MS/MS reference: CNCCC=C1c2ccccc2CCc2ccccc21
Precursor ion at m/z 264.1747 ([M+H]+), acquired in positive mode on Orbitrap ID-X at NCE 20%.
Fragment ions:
strong (>30%): 91.0543 105.0700 117.0700 233.1328 264.1748
medium (5-30%): 70.0652 155.0857 191.0858
weak (<5%): 178.0782 179.0860 205.1014 218.1095
